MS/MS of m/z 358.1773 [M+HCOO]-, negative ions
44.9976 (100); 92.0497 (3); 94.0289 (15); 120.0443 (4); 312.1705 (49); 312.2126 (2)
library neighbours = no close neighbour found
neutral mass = 313.1790
candidate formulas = C18H23N3O2 (+0.2 ppm), C10H25ClFN7O (-0.7 ppm), C10H27N5O4S (+2.3 ppm); 12 CHNOPSFCl formulas within 5 ppm
formula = C18H23N3O2
rdbe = 9
smiles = Cc1cccc(CNC(=O)c2ccc(=O)n(CCN(C)C)c2)c1
name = 1-[2-(DIMETHYLAMINO)ETHYL]-N-[(3-METHYLPHENYL)METHYL]-6-OXO-1,6-DIHYDROPYRIDINE-3-CARBOXAMIDE
instrument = Orbitrap ID-X
collision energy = stepped or merged NCE 15/20/60
